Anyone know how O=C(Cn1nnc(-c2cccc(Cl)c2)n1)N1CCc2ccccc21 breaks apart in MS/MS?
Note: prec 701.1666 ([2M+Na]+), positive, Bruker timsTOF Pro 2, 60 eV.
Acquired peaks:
mz = [334.0718, 160.0771, 162.0899, 142.0552, 141.0575];
h = [100, 12, 4, 3, 2];
CCS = 289.9
